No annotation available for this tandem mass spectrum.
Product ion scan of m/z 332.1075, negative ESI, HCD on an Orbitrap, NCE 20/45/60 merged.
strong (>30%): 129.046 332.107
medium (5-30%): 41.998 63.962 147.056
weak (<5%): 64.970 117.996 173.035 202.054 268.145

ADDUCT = [M-H]-
NEUTRAL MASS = 333.1147
PRECURSOR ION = C16H18N3O3S-
FRAGMENTS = 129.046 C8H5N2-; 63.962 O2S-; 41.998 CNO-
DIAGNOSTIC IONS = 41.998 = cyanate
FORMULA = C16H19N3O3S
GROUPS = amide; sulfone; pyridine
SMILES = C(=O)(NC1CCS(=O)(=O)C(C)(C)C1)c1ccnc2ccncc12
